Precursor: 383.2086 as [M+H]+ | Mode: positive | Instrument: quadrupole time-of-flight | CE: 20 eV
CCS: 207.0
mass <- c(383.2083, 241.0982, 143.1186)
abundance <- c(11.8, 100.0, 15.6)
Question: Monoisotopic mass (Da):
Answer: 382.2005
Question: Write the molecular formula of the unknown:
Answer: C21H26N4O3
Question: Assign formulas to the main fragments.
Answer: 241.0982 C14H13N2O2+, 143.1186 C7H15N2O+
Question: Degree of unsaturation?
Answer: 11
Question: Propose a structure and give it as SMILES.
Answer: Cc1ccc(Oc2ccc(NC(=O)N3CCN4CCOCC4C3)cn2)cc1C
Question: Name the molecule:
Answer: N-[6-(3,4-dimethylphenoxy)pyridin-3-yl]-octahydropyrazino[2,1-c][1,4]oxazine-8-carboxamide
